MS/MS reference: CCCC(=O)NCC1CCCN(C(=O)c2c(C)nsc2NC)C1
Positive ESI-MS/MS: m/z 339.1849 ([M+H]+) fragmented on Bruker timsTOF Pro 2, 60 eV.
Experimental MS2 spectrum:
1) Peak: 69.975 / 6
2) Peak: 70.983 / 4
3) Peak: 74.006 / 10
4) Peak: 81.070 / 3
5) Peak: 82.029 / 48
6) Peak: 84.081 / 4
7) Peak: 84.975 / 20
8) Peak: 86.006 / 60
9) Peak: 96.081 / 5
10) Peak: 98.097 / 100
11) Peak: 114.001 / 37
12) Peak: 115.123 / 31
13) Peak: 128.019 / 2
14) Peak: 141.103 / 8
15) Peak: 155.028 / 88
16) Peak: 185.165 / 12
CCS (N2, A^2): 177.0
